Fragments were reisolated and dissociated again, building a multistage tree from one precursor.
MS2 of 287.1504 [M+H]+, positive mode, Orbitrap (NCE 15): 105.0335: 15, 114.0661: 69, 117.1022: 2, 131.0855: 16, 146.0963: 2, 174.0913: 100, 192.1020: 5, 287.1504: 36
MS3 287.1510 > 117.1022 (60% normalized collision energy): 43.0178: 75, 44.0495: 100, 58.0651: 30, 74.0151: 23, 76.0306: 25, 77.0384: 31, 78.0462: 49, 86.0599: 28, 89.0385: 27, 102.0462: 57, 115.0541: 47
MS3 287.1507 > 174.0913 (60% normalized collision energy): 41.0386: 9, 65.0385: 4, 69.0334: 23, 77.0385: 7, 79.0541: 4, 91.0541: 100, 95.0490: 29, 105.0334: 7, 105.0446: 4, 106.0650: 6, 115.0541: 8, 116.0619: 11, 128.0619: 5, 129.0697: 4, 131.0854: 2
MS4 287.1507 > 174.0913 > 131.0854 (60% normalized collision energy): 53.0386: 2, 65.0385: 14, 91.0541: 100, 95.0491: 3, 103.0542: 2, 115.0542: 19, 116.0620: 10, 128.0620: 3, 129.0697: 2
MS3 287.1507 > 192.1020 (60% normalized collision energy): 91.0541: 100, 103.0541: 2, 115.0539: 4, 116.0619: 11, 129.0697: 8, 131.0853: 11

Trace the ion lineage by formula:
C15H19N4O2+ -(C4H7N3O)-> C11H12NO+ -(CHNO)-> C10H11+
FORMULA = C15H18N4O2
SMILES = Cc1nc(CNC(=O)N2CCCC2c2ccccc2)no1
